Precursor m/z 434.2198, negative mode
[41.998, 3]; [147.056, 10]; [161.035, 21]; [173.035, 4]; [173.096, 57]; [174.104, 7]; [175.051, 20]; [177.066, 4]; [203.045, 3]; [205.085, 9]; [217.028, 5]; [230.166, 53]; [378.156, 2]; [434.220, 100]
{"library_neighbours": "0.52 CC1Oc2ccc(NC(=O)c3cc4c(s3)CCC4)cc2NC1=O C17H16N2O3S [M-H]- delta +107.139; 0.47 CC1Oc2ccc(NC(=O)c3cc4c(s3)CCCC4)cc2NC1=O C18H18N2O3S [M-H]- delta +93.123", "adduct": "[M-H]-", "formula": "C24H29N5O3", "precursor_ion": "C24H28N5O3-", "smiles": "Cc1nn(C(C)(C)C)c2nc(C(C)C)cc(C(=O)Nc3ccc4c(c3)OCC(=O)N4C)c12", "instrument": "Orbitrap ID-X", "collision_energy": "merged NCE 20/45/60"}
